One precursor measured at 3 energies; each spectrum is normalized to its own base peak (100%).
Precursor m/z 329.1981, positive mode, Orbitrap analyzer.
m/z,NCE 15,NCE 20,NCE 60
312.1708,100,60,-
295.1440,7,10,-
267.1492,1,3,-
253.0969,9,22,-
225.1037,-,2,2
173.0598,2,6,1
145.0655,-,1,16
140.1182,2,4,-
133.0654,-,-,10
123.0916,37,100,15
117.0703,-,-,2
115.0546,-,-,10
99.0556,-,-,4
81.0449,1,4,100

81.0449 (C4H5N2+) becomes the base peak at high energy, while 312.1708 (C18H22N3O2+) holds that role at low energy.
Adduct: [M+H]+
Fragments: 312.1708 C18H22N3O2+; 295.1440 C18H19N2O2+; 253.0969 C15H13N2O2+; 145.0655 C10H9O+; 123.0916 C7H11N2+; 115.0546 C9H7+; 81.0449 C4H5N2+
Formula: C18H24N4O2
Smiles: COc1cccc2c1CCC2(N)C(=O)NCc1ccn(C(C)C)n1
